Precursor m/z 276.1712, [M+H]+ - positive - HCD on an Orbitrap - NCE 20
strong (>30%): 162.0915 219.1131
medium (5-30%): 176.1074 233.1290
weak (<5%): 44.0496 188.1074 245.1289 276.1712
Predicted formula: C15H21N3O2. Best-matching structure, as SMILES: CNC(=O)Oc1ccc2c(c1)C1(C)CCN(C)C1N2C. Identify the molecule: physostigmine. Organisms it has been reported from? Physostigma venenosum, Streptomyces griseofuscus, Streptomyces albospinus.
